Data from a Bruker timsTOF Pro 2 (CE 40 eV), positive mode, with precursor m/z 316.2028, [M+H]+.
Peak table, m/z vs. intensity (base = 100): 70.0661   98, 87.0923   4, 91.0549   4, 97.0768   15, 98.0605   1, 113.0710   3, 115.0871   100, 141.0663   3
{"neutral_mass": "315.1947", "precursor_ion": "C18H26N3O2+", "fragments": "115.0871 C5H11N2O+, 113.0710 C5H9N2O+, 97.0768 C5H9N2+, 91.0549 C7H7+, 87.0923 C4H11N2+, 70.0661 C4H8N+", "diagnostic_ions": "91.0549 = benzyl/tropylium", "formula": "C18H25N3O2", "rdbe": "8", "groups": "lactam; urea; benzene ring", "smiles": "C(NC(=O)NC1CCCNC1=O)C1(Cc2ccccc2)CCC1"}
